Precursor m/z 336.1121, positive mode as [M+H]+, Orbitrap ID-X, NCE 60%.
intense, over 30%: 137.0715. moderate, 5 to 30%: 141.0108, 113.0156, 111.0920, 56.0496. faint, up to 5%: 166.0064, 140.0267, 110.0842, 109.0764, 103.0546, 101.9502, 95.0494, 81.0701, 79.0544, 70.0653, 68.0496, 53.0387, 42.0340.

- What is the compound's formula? C16H18ClN3O3
- Structure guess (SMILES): Cc1nn(C)c(C)c1C(=O)NC(CC(=O)O)c1cccc(Cl)c1
